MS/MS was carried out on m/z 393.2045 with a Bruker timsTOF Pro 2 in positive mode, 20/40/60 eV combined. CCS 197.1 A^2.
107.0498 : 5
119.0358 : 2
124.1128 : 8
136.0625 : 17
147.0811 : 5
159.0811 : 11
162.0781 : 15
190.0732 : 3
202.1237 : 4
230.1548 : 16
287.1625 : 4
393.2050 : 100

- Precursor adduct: [M+H]+
- Candidate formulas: C18H25FN6O3 (0.0 ppm), C21H24N6O2 (+2.9 ppm), C17H29F5O4 (-3.5 ppm), C15H31F3N2O4S (+4.0 ppm); 87 CHNOPSFCl formulas within 10 ppm
- Chemical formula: C21H24N6O2
- Substructures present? amide; benzene ring; piperidine; imidazole; pyrimidine
- Structure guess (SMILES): CC(C(=O)N1CCC2(CCc3ccccc3O2)CC1)n1cnc2c(N)ncnc21
